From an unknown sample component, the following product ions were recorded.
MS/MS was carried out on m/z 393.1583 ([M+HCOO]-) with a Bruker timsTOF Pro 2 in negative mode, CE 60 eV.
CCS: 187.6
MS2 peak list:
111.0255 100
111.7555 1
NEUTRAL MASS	348.1598
FRAGMENTS	111.0255 C6H4FO-
FORMULA	C17H21FN4O3
RDBE	9
GROUPS	amide; alcohol; benzene ring; piperidine; aryl fluoride
SMILES	O=C(CCOc1ccccc1F)N1CCCC(O)(Cn2ccnn2)C1
